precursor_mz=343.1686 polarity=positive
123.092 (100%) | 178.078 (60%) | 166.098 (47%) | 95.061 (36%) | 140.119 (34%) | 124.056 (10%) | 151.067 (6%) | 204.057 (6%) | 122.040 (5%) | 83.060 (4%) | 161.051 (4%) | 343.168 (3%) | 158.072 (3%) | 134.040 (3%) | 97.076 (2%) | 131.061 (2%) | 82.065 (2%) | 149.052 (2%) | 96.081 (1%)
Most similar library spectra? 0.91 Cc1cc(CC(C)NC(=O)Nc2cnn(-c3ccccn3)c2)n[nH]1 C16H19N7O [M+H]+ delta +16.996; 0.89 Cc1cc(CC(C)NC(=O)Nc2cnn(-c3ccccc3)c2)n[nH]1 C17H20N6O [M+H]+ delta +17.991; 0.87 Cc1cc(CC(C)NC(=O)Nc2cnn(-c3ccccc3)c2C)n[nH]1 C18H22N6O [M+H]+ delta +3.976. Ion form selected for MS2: [M+H]+. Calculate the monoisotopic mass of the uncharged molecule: 342.1604. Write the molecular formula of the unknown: C17H19FN6O. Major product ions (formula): 178.078 C9H9FN3+, 166.098 C8H12N3O+, 123.092 C7H11N2+. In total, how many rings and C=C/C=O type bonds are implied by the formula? 11. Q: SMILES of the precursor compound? c1(-n2cc(NC(=O)NC(C)Cc3cc(C)[nH]n3)cn2)ccccc1F. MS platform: Bruker timsTOF Pro 2. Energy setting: 20/40/60 eV combined. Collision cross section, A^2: 185.9.
